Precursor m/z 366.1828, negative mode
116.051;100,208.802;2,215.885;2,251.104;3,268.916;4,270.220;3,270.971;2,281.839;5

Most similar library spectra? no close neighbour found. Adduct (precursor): [M-H]-. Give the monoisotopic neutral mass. 367.1896. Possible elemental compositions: C21H25N3O3 (+1.3 ppm), C20H30ClNO3 (-3.7 ppm), C9H22F5N9O (+9.1 ppm), C18H26F5NO (-9.2 ppm); 49 CHNOPSFCl formulas within 10 ppm. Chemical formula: C21H25N3O3. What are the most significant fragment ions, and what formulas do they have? 116.051 C8H6N-. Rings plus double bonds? 11. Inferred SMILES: C1C=CCC(C(=O)NCC(=O)N2CCc3ccccc32)C1C(=O)NC1CC1. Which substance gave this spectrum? N1-cyclopropyl-N2-[2-(2,3-dihydro-1H-indol-1-yl)-2-oxoethyl]cyclohex-4-ene-1,2-dicarboxamide. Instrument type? Bruker timsTOF Pro 2. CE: 60 eV. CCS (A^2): 206.9.
